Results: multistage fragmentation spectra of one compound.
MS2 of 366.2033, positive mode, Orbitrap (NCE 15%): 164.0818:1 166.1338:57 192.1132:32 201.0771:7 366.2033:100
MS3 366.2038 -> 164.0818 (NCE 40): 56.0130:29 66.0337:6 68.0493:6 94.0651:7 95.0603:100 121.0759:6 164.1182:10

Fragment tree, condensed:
C19H24N7O+ -(C11H14N4)-> C8H10N3O+
1. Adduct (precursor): [M+H]+
2. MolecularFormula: C19H23N7O
3. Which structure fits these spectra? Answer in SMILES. N(C(=O)N1CCC(c2cn[nH]c2C)CC1)c1cccc(-c2ncn(C)n2)c1
